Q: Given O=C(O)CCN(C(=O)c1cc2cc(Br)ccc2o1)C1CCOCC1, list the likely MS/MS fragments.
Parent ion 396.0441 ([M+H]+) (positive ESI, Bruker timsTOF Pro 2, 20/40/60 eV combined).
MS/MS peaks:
166.9496 16 C7H4Br+
222.9394 100 C9H4BrO2+
239.9665 9 C9H7BrNO2+
251.9657 24 C10H7BrNO2+
293.9764 60 C12H9BrNO3+
311.9869 36 C12H11BrNO4+
396.0448 8 C17H19BrNO5+
Collision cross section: 184.4
